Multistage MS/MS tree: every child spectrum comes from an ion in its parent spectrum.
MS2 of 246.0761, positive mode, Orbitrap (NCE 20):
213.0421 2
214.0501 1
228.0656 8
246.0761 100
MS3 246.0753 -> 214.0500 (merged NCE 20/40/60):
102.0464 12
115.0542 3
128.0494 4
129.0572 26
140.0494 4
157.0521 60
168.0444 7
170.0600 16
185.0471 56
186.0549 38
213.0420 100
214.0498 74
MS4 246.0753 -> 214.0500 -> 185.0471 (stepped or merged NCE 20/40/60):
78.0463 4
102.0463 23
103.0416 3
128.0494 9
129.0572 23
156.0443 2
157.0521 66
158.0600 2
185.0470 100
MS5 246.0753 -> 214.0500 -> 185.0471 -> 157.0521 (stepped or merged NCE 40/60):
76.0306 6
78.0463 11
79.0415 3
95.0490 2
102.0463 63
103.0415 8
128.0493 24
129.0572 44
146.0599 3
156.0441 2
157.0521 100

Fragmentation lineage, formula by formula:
C13H12NO4+ -(CH4O)-> C12H8NO3+ -(CHO)-> C11H7NO2+ -(CO)-> C10H7NO+
Precursor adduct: [M+H]+. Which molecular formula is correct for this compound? C13H11NO4. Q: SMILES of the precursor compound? COc1ccccc1-n1cc(C(=O)O)ccc1=O. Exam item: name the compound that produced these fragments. 1-(2-methoxyphenyl)-6-oxo-1,6-dihydropyridine-3-carboxylic acid.
